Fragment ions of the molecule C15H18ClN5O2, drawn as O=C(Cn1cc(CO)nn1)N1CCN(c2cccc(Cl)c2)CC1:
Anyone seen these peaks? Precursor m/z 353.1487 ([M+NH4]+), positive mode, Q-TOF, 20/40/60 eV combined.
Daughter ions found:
strong (>30%): 117.071 [C9H9+] 175.076 336.124 [C15H19ClN5O2+]
medium (5-30%): 115.055 [C9H7+] 134.061 135.045 145.066 162.056
CCS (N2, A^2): 181.3
